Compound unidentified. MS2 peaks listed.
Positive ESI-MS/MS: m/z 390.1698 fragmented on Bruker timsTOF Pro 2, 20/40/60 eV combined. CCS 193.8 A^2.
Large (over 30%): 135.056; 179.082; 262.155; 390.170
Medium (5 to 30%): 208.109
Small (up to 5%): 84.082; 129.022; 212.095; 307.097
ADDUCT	[M+H]+
NEUTRAL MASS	389.1619
FRAGMENTS	262.155 C14H20N3O2+, 179.082 C9H11N2O2+, 135.056 C7H7N2O+
FORMULA	C19H24ClN5O2
RDBE	10
GROUPS	amide; aniline nitrogen; pyridine; piperidine; pyrazole; aryl chloride
SMILES	CC1Cc2c(C(=O)N3CCC(Nc4ncccc4Cl)CC3)n[nH]c2C(C)O1
